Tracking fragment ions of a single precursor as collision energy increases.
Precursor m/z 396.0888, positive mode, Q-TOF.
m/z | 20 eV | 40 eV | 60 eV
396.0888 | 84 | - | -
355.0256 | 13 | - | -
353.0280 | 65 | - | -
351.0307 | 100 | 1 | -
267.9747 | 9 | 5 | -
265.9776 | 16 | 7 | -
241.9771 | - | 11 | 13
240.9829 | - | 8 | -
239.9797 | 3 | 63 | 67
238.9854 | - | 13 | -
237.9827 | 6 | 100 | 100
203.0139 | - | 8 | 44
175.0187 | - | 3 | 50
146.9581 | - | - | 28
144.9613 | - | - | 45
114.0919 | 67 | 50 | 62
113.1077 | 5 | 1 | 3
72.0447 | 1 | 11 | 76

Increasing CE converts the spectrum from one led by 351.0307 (C16H13Cl2N2O3+) to one led by 237.9827 (C11H6Cl2NO+).
adduct: [M+H]+
fragments: 351.0307 C16H13Cl2N2O3+, 265.9776 C12H6Cl2NO2+, 237.9827 C11H6Cl2NO+, 144.9613 C6H3Cl2+, 114.0919 C6H12NO+, 72.0447 C3H6NO+
formula: C18H19Cl2N3O3
smiles: CN(C)C(=O)CCCNC(=O)c1cccc(Oc2ccc(Cl)c(Cl)c2)n1
